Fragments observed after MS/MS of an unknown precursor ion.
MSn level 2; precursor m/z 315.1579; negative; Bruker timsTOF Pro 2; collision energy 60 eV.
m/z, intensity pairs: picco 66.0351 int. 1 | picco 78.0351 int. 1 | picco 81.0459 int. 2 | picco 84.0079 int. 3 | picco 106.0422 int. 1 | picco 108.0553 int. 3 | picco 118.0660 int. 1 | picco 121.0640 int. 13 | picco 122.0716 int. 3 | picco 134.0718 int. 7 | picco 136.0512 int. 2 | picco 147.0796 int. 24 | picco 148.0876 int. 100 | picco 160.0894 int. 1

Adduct [M-H]- -> M = 315.1579 + 1.0073 = 316.1652 Da
formula_candidates=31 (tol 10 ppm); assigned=C15H20N6O2; error=+1.3 ppm; rdbe=9
Consistent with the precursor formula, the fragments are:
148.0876 C8H10N3-, loss of C7H9N3O2
134.0718 C7H8N3-, loss of C8H11N3O2
108.0553 C5H6N3-, loss of C10H13N3O2
Likely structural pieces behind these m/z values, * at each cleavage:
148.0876 *CCC(*)c1nc(C2CC2)n[nH]1
134.0718 *CC(*)c1nc(C2CC2)n[nH]1
108.0553 *c1nc(C2CC2)n[nH]1
Structure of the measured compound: N-{[(2R,5S)-5-(3-cyclopropyl-1H-1,2,4-triazol-5-yl)oxolan-2-yl]methyl}-1-methyl-1H-pyrazole-5-carboxamide, C15H20N6O2, c1cc(C(=O)NCC2CCC(c3nc(C4CC4)n[nH]3)O2)n(C)n1.
